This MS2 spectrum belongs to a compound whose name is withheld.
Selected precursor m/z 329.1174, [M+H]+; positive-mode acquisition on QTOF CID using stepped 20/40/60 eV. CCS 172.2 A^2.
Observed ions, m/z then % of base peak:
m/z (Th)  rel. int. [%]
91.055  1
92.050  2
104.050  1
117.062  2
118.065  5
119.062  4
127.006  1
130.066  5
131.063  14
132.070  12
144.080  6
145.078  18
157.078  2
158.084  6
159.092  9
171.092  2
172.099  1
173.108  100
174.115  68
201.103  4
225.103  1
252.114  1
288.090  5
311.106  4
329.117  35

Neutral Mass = 328.1091
Precursor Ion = C17H18ClN4O+
Fragments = 201.103 C12H13N2O+, 174.115 C11H14N2+, 173.108 C11H13N2+, 159.092 C10H11N2+, 158.084 C10H10N2+, 144.080 C10H10N+, 130.066 C9H8N+, 118.065 C8H8N+
Formula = C17H17ClN4O
Rdbe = 11
Groups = amide, aniline nitrogen, benzene ring, pyrimidine, aryl chloride
Smiles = Cc1ncc(Cl)c(C(=O)N2CCN(C3CC3)c3ccccc32)n1
